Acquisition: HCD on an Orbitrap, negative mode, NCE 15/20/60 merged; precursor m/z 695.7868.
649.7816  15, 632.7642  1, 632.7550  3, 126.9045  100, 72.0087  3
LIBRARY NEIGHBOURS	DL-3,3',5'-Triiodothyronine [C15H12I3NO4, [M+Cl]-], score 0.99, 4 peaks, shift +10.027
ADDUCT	[M+HCOO]-
FORMULA	C15H12I3NO4
FRAGMENTS	649.7816 C15H11I3NO4-, 632.7550 C15H8I3O4-, 126.9045 I-
NEUTRAL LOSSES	CH2O2 (formic acid from the adduct) to 649.7816
RDBE	9
CLASS	Carboxylic acids and derivatives / Amino acids, peptides, and analogues
NP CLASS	Amino acids and Peptides; Small peptides; Aminoacids
SMILES	NC(Cc1cc(I)c(Oc2ccc(O)c(I)c2)c(I)c1)C(=O)O
NAME	liothyronine
